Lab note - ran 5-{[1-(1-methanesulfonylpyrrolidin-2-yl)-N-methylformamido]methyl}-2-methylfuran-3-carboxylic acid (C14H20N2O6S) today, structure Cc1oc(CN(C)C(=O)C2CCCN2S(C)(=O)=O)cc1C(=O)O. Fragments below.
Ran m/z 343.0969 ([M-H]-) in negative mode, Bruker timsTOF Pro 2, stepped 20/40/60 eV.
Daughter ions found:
78.985 789 CH3O2S-
124.077 89 C7H10NO-
137.024 129 C7H5O3-
174.023 91 C6H8NO3S-
205.066 120 C7H13N2O3S-
221.128 439 C12H17N2O2-
299.107 455 C13H19N2O4S-
343.096 999 C14H19N2O6S-
Ion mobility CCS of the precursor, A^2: 198.0
